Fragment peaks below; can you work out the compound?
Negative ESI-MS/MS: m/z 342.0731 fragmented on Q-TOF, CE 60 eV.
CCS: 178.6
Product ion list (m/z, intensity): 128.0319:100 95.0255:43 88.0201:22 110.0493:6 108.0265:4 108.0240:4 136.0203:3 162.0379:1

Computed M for [M-H]-: 342.0731 + 1.0073 = 343.0804
Accurate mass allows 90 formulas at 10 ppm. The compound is C14H15F2N3O3S (+0.5 ppm, 8 rings plus double bonds).
What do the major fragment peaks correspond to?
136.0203 C7H3FNO-, loss of C7H11FN2O2S
128.0319 C6H4F2N-, loss of C8H10N2O3S
95.0255 C4H3N2O-, loss of C10H11F2NO2S
Fragment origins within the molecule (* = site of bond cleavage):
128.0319 *Nc1c(F)cccc1F
95.0255 *c1nc(CC)no1
Structure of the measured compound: N-(2,6-difluorophenyl)-2-[(3-ethyl-1,2,4-oxadiazol-5-yl)methanesulfinyl]propanamide, C14H15F2N3O3S, CCc1noc(CS(=O)C(C)C(=O)Nc2c(F)cccc2F)n1.
